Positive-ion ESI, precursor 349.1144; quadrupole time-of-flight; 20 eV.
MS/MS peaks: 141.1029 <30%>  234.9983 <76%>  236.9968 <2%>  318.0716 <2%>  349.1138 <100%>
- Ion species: [M+H]+
- Neutral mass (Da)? 348.1063
- Which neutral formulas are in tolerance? C18H21ClN2OS (+2.3 ppm), C10H17ClN8O4 (+2.9 ppm), C11H17F5N4OS (+8.0 ppm), C17H20ClF3O2 (-9.4 ppm); 98 CHNOPSFCl formulas within 10 ppm
- Formula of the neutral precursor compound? C18H21ClN2OS
- Which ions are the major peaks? 234.9983 C12H8ClOS+, 141.1029 C7H13N2O+
- Groups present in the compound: amide; secondary amine; benzene ring; pyrrolidine; thiophene; aryl chloride
- What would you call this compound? ({1-[5-(3-chlorophenyl)-4-methylthiophene-2-carbonyl]pyrrolidin-3-yl}methyl)(methyl)amine
- 2D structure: CNCC1CCN(C(=O)c2cc(C)c(-c3cccc(Cl)c3)s2)C1
